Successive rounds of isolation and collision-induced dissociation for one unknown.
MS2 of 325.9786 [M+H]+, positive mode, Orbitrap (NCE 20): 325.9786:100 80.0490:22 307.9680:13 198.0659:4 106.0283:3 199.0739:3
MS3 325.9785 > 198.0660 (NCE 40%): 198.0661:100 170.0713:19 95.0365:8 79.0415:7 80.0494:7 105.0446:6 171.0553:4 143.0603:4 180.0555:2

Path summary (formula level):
C11H9IN3O+ -(HI)-> C11H8N3O+
Question: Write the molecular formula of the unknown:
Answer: C11H8IN3O
Question: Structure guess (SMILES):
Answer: O=C(Nc1ccc(I)cn1)c1cccnc1
